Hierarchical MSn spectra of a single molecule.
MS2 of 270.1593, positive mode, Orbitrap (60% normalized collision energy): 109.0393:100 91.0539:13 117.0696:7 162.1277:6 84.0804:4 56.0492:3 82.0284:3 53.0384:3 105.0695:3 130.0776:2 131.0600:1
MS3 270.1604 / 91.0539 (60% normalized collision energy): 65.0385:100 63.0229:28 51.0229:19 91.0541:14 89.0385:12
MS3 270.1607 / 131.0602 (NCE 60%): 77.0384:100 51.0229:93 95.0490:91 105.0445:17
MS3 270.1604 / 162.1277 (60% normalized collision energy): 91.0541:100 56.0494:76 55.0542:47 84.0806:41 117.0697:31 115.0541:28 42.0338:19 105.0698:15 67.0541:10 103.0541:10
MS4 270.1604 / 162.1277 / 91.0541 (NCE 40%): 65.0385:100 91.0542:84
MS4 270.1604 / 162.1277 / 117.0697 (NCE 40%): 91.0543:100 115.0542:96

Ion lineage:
C16H20N3O+, minus C9H13N3O gives C7H7+
C16H20N3O+, minus C5H4N2O gives C11H16N+, minus C4H9N gives C7H7+
C16H20N3O+, minus C5H4N2O gives C11H16N+, minus C2H7N gives C9H9+
ADDUCT	[M+H]+
FORMULA	C16H19N3O
SMILES	C1CN(C(=O)c2cn[nH]c2C)CCC1c1ccccc1
NAME	1-(5-methyl-1H-pyrazole-4-carbonyl)-4-phenylpiperidine
